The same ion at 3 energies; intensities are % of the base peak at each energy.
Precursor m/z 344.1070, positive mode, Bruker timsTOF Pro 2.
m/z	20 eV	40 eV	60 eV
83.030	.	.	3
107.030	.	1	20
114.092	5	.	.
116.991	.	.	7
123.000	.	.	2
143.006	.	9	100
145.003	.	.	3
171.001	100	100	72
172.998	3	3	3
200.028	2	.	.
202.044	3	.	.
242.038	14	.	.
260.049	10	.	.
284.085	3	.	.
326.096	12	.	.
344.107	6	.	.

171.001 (C8H5ClFO+) dominates at low energy and 143.006 (C7H5ClF+) at high energy.
Q: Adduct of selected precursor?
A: [M+H]+
Q: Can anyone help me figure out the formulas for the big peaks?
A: 326.096 C16H18ClFNO3+, 260.049 C11H12ClFNO3+, 242.038 C11H10ClFNO2+, 171.001 C8H5ClFO+, 143.006 C7H5ClF+, 107.030 C7H4F+
Q: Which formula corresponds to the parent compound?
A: C16H19ClFNO4
Q: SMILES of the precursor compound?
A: Cc1cc(C(=O)N(CCC(=O)O)C2CCOCC2)c(Cl)cc1F
